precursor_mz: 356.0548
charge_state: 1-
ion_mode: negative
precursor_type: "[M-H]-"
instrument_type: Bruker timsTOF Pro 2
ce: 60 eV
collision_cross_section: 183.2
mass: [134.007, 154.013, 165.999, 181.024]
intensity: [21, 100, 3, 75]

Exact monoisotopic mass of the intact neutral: 357.0617. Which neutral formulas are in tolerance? C11H13Cl2N9O (+0.2 ppm), C14H16FN3O3S2 (+1.0 ppm), C12H18F2NO5PS (+2.6 ppm); 126 CHNOPSFCl formulas within 10 ppm. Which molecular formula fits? C14H16FN3O3S2. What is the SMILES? Cc1cc2sc(NC(=O)NC3(C)CCS(=O)(=O)C3)nc2cc1F.
